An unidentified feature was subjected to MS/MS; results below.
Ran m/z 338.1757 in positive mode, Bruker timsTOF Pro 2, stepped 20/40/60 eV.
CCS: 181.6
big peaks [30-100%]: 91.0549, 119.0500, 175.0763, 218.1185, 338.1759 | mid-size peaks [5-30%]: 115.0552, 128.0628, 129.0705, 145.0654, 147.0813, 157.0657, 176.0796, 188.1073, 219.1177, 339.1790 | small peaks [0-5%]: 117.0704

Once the [M+H]+ adduct is accounted for, M = 338.1757 - 1.0073 = 337.1684 Da.
10 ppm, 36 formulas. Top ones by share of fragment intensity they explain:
C14H23N7OS -0.2 ppm, 86%
C18H24FNO4 -1.5 ppm, 86%
C21H23NO3 +1.9 ppm, 91%
C15H24N5O2P +4.9 ppm, 91%
C14H20FN7O2 +6.4 ppm, 91%
Equal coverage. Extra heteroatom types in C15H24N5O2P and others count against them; C21H23NO3 stands (+1.9 ppm, RDBE 11).
Top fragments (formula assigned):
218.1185 C13H16NO2+, loss of C8H8O
175.0763 C11H11O2+, loss of C10H13NO
129.0705 C10H9+, loss of C11H15NO3
119.0500 C8H7O+, loss of C13H17NO2
91.0549 C7H7+, loss of C14H17NO3; benzyl/tropylium
Annotation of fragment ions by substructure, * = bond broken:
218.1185 *CCN(*)C(=O)c1cccc(C2CCOC2)c1
175.0763 *C(=O)c1cccc(C2CCOC2)c1
119.0500 *OCC(*)c1ccccc1
91.0549 *C(*)c1ccccc1
Identified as C1(c2ccccc2)COCCN1C(=O)c1cccc(C2CCOC2)c1 (molecular formula C21H23NO3).
